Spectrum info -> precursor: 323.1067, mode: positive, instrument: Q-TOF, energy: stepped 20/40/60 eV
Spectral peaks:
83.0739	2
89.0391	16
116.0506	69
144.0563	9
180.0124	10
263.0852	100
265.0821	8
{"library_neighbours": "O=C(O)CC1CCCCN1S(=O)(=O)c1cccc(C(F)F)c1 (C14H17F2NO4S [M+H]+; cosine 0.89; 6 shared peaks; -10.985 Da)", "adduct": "[M+H]+", "neutral_mass": "322.0987", "formula": "C15H18N2O4S", "precursor_ion": "C15H19N2O4S+", "groups": "carboxylic acid; nitrile; sulfonamide; benzene ring; piperidine", "smiles": "N#CCc1cccc(S(=O)(=O)N2CCCCC2CC(=O)O)c1"}
